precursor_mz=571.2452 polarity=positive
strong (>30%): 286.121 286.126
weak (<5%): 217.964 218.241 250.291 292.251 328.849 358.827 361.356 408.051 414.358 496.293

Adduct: [2M+H]+
Neutral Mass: 285.1176
Formula: C14H17F2NO3
Instrument: Bruker timsTOF Pro 2
Collision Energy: 20 eV
